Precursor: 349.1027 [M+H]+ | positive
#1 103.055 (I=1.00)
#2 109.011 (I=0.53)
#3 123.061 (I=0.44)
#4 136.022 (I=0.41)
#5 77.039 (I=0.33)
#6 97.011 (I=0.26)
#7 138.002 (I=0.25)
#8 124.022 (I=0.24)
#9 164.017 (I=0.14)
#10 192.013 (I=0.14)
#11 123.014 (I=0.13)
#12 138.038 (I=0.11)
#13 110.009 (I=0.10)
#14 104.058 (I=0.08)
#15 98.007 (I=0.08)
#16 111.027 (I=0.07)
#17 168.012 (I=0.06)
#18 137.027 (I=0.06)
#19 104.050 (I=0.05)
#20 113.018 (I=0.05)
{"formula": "C17H17FN2O3S", "fragments": "168.012 C7H6NO2S+, 124.022 C6H6NS+, 123.061 C8H8F+, 103.055 C8H7+, 77.039 C6H5+", "smiles": "c1(C2C(C(=O)O)CCC(=O)N2CCc2cccc(F)c2)cscn1", "instrument": "Bruker timsTOF Pro 2", "collision_energy": "60 eV", "ccs": "172.7"}
